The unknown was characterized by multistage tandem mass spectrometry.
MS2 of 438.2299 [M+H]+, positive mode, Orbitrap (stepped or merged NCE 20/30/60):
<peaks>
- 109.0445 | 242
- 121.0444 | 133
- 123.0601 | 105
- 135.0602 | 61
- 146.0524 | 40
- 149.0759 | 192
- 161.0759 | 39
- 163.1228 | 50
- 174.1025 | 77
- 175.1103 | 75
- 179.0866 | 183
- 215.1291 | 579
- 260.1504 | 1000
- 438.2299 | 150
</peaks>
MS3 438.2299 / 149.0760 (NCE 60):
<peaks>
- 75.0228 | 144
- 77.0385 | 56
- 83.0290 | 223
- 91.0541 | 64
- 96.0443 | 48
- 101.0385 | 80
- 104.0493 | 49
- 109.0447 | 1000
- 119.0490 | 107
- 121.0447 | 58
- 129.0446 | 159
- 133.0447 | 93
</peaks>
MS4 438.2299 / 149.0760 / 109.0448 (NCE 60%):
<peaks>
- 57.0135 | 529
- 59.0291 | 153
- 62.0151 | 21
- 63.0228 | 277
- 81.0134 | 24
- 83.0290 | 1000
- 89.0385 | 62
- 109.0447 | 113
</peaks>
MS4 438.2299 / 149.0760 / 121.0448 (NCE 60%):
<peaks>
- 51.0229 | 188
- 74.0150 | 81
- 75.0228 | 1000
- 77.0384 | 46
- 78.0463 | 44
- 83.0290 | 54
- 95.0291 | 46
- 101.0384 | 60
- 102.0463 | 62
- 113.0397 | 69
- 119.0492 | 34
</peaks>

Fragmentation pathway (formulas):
C24H29FN5O2+, minus C14H19N5O2 gives C10H10F+, minus C3H4 gives C7H6F+
C24H29FN5O2+, minus C14H19N5O2 gives C10H10F+, minus C2H4 gives C8H6F+
{"formula": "C24H28FN5O2", "smiles": "Cc1cc(C)nc(-n2nc(C)c(CC(=O)NC3(c4ccc(F)cc4)CCOCC3)c2C)n1"}
